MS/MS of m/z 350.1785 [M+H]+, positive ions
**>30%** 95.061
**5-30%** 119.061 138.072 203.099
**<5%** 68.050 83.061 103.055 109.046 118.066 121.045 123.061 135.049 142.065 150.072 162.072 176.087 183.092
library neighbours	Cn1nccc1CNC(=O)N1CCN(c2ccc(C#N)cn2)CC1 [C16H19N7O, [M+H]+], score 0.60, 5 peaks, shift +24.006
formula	C20H20FN5
fragments	203.099 C12H12FN2+, 138.072 C8H9FN+, 119.061 C7H7N2+, 109.046 C7H6F+, 95.061 C5H7N2+
diagnostic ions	109.046 = fluorobenzyl
smiles	Cc1n[nH]cc1CNC(Cn1cnc2ccccc21)c1ccc(F)cc1
instrument	Bruker timsTOF Pro 2
collision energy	40 eV
ccs	180.2
